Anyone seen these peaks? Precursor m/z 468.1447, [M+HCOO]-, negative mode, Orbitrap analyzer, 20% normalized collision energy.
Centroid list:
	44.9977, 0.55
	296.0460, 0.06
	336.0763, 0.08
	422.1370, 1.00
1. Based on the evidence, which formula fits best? C22H22ClN5O2
2. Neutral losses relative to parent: CH2O2 (formic acid from the adduct) to 422.1370
3. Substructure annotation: amide, methoxy, benzene ring, aryl chloride
4. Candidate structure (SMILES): CCNC(=O)CC1N=C(c2ccc(Cl)cc2)c2cc(OC)ccc2-n2c(C)nnc21
